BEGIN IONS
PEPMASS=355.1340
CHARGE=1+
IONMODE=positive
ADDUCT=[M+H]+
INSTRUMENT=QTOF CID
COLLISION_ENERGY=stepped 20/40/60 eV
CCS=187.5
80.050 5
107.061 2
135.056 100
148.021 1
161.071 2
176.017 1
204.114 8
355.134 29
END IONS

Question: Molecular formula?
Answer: C17H18N6OS
Question: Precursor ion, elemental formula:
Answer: C17H19N6OS+
Question: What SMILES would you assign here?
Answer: O=C(c1cnn2c1CCC2)N1CCN(c2ncnc3sccc23)CC1
